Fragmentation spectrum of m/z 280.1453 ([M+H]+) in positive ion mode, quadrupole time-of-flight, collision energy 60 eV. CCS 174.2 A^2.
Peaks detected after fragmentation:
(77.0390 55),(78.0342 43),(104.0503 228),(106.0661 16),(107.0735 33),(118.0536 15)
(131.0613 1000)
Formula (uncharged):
C17H17N3O
Which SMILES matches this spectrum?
Cc1ccc(C)c(NC(=O)Cc2c[nH]c3ncccc23)c1
